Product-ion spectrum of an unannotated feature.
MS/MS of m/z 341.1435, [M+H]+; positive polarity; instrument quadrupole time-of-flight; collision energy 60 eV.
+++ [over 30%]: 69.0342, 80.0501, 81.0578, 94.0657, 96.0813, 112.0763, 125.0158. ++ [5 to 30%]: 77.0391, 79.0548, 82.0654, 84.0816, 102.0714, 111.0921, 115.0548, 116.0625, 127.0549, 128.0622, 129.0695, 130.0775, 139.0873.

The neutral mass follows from [M+H]+ as 341.1435 - 1.0073 = 340.1362 Da.
Of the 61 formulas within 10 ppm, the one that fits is C17H22ClFN2O2 (+2.5 ppm, RDBE 7).
Taking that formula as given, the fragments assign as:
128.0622 C10H8+, loss of C7H15ClFN2O2
125.0158 C7H6Cl+, loss of C10H17FN2O2; chlorobenzyl
112.0763 C6H10NO+, loss of C11H13ClFNO
96.0813 C6H10N+, loss of C11H13ClFNO2
82.0654 C5H8N+, loss of C12H15ClFNO2
81.0578 C5H7N+, loss of C12H16ClFNO2
69.0342 C4H5O+, loss of C13H18ClFN2O
Fragmentation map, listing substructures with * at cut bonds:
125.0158 *C(*)c1ccc(Cl)cc1
69.0342 *C1CCOC1*
Our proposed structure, N1(C(=O)C2CCOC2c2ccc(Cl)cc2)CCNCC(C)(F)C1, matches the formula C17H22ClFN2O2.
Some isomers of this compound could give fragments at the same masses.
